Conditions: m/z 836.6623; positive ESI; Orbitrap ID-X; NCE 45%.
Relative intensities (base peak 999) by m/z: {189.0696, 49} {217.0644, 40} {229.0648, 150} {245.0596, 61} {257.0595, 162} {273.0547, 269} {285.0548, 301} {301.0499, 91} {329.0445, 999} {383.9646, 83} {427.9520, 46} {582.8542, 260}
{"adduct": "[M+H]+", "formula": "C20H8I4O5", "smiles": "O=C1OC2(c3ccccc31)c1cc(I)c(O)c(I)c1Oc1c2cc(I)c(O)c1I", "name": "Erythrosin B"}
